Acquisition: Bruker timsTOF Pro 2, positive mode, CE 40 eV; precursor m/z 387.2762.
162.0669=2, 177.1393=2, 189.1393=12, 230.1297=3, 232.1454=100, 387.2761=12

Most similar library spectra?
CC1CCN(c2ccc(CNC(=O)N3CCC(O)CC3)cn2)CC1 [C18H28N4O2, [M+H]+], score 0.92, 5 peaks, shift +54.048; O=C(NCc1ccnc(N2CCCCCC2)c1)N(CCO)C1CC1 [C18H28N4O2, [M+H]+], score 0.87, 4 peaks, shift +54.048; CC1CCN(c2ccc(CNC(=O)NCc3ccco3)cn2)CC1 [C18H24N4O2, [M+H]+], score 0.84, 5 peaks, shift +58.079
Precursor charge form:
[M+H]+
What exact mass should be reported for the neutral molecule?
386.2682
Formula:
C22H34N4O2
How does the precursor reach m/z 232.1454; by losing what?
C9H17NO
Report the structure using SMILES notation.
CC1CCN(c2ccc(CNC(=O)N3CCOCC4(CCCC4)C3)cn2)CC1
